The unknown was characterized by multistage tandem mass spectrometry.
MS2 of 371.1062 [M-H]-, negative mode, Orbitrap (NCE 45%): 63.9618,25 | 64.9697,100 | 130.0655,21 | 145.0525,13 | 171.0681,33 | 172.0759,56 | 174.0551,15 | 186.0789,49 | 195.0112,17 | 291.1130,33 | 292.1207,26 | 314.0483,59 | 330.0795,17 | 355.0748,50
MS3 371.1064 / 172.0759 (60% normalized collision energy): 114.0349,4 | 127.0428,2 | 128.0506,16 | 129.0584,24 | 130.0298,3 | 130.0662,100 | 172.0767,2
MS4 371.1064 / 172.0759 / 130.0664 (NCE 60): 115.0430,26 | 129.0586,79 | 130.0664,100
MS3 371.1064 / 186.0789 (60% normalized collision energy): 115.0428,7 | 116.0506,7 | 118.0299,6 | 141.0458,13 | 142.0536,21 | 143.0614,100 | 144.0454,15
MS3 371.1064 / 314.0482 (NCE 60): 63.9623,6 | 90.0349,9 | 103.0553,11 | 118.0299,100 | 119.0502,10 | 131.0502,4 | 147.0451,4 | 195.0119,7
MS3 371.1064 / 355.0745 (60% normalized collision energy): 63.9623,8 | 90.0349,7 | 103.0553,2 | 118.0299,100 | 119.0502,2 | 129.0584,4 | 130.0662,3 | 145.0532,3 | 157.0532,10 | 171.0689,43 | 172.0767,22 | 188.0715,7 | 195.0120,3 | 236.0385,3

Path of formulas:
C19H19N2O4S-, minus C8H9NO3S gives C11H10NO-, minus C2H2O gives C9H8N-
C19H19N2O4S-, minus CH4 gives C18H15N2O4S-
Anyone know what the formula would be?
C19H20N2O4S
Structure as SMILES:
COc1ccc(CNS(=O)(=O)c2ccc(-c3c(C)noc3C)cc2)cc1
Name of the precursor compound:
4-(3,5-DIMETHYL-1,2-OXAZOL-4-YL)-N-[(4-METHOXYPHENYL)METHYL]BENZENE-1-SULFONAMIDE
